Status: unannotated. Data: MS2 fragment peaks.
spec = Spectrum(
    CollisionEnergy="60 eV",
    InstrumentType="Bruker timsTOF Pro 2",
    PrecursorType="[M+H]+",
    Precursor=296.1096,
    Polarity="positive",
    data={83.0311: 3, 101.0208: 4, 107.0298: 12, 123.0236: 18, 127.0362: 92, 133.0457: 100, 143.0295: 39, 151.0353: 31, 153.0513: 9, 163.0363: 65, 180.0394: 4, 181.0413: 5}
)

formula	C15H15F2NO3
smiles	O=C(O)CN(C(=O)C1CC1c1ccc(F)c(F)c1)C1CC1
name	2-{N-cyclopropyl-1-[2-(3,4-difluorophenyl)cyclopropyl]formamido}acetic acid
